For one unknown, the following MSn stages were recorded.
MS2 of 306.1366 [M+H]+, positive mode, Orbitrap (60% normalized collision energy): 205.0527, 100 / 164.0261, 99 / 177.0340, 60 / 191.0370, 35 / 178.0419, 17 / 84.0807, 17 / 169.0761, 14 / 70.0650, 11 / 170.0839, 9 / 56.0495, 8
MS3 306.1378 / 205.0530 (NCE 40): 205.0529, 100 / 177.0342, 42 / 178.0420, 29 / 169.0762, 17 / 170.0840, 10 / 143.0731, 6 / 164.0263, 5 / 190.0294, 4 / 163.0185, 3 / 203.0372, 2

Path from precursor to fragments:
C16H21ClN3O+, minus C5H11NO gives C11H10ClN2+
Write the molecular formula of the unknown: C16H20ClN3O
What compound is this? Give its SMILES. C(CO)CN1CCN(c2ccnc3cc(Cl)ccc23)CC1
Name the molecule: 3-[4-(7-chloro-4-quinolinyl)-1-piperazinyl]-1-propanol
